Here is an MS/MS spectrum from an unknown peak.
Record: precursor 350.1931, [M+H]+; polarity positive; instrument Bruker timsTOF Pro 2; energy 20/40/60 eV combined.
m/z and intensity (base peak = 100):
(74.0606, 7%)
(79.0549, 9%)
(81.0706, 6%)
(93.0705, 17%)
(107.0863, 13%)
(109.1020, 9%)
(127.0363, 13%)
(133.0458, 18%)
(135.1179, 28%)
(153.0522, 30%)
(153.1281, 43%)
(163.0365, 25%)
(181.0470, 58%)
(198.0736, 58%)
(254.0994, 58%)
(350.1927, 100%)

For [M+H]+ the neutral molecule weighs 350.1931 - 1.0073 = 349.1858.
The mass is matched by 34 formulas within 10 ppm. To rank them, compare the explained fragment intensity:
C20H25F2NO2 +1.4 ppm, 85%
C13H22F3N7O +5.8 ppm, 74%
C14H27N3O7 +2.6 ppm, 69%
C15H28FN3O3S +6.5 ppm, 63%
C23H24FNO +4.7 ppm, 53%
best_formula=C20H25F2NO2 ppm_error=+1.4 rdbe=8
How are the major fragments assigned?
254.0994 C13H14F2NO2+, loss of C7H12
198.0736 C10H10F2NO+, loss of C10H16O
181.0470 C10H7F2O+, loss of C10H19NO
163.0365 C10H5F2+, loss of C10H21NO2
153.1281 C10H17O+, loss of C10H9F2NO
153.0522 C9H7F2+, loss of C11H19NO2
127.0363 C7H5F2+, loss of C13H21NO2
109.1020 C8H13+, loss of C12H13F2NO2
74.0606 C3H8NO+, loss of C17H18F2O
Structural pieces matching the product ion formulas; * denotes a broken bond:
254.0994 *OCCC(*)NC(=O)C1CC1c1ccc(F)cc1F
198.0736 *NC(=O)C1CC1c1ccc(F)cc1F
181.0470 *C(=O)C1CC1c1ccc(F)cc1F
153.1281 *C1CCOC2(CCCCC2)C1
The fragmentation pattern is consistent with O=C(NC1CCOC2(CCCCC2)C1)C1CC1c1ccc(F)cc1F, formula C20H25F2NO2.
